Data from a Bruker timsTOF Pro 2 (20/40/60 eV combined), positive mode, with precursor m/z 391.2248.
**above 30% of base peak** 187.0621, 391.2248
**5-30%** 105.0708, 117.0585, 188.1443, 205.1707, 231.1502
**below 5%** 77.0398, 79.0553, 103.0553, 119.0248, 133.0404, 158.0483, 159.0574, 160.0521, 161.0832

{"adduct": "[M+H]+", "candidate_formulas": "C14H28ClFN10 (+1.1 ppm), C22H26N6O (+1.8 ppm), C12H32F2N8S2 (+4.1 ppm), C17H34F3O4P (+7.3 ppm), C15H33ClF2N4O3 (-8.7 ppm); 62 CHNOPSFCl formulas within 10 ppm", "formula": "C22H26N6O", "smiles": "O=C(NCC1CCN(CCc2ccccc2)C1)Nc1ccc(-n2cccn2)nc1", "name": "3-{[1-(2-phenylethyl)pyrrolidin-3-yl]methyl}-1-[6-(1H-pyrazol-1-yl)pyridin-3-yl]urea"}
